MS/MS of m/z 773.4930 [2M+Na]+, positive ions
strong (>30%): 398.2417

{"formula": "C21H33N3O3", "precursor_ion": "C42H66N6NaO6+", "instrument": "Bruker timsTOF Pro 2", "collision_energy": "20/40/60 eV combined", "ccs": "274.6"}
